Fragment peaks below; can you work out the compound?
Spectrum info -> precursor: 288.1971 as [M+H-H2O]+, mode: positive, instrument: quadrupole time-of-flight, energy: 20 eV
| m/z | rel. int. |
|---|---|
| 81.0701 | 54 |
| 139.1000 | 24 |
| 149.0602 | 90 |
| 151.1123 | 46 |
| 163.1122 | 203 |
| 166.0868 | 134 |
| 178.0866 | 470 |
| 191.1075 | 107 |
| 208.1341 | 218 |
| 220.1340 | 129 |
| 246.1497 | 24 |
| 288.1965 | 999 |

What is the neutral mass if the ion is [M+H-H2O]+? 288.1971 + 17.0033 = 305.2004 Da.
Neutral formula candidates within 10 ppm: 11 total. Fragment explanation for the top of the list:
C18H27NO3 +4.2 ppm, 100%
C12H28N5O2P +7.6 ppm, 22%
C11H24FN7O2 +9.3 ppm, 22%
Assigned: C18H27NO3; ppm error +4.2; rings + double bonds 6.
Fragment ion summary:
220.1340 C13H18NO2+, loss of C5H8
208.1341 C12H18NO2+, loss of C6H8
178.0866 C10H12NO2+, loss of C8H14
166.0868 C9H12NO2+, loss of C9H14
163.1122 C11H15O+, loss of C7H11NO
Which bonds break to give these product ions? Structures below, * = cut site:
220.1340 *CNC(=O)COc1cc(C(C)C)ccc1C
208.1341 *NC(=O)COc1cc(C(C)C)ccc1C
178.0866 *CNC(=O)COc1cc(*)ccc1C
166.0868 *NC(=O)COc1cc(*)ccc1C
Record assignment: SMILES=Cc1ccc(C(C)C)cc1OCC(=O)NCCC1(CO)CC1; formula=C18H27NO3
